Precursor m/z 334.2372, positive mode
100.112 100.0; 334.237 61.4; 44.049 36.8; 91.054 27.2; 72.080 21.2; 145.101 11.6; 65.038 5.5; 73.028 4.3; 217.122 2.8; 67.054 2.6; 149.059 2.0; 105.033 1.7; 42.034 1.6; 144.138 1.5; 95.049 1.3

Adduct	[M+H]+
Neutral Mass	333.2304
Candidate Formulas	C18H33F2NS (-0.8 ppm), C20H31NO3 (-1.4 ppm), C13H31N7OS (-3.5 ppm); 7 CHNOPSFCl formulas within 5 ppm
Formula	C20H31NO3
Class	Benzenoids / Benzene and substituted derivatives
Name	carbetapentane
Smiles	C1CCC(C(=O)OCCOCCN(CC)CC)(c2ccccc2)C1
Instrument	Orbitrap ID-X, MSn scans merged into one pseudo-MS2
Collision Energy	NCE 20/40/45/60 merged
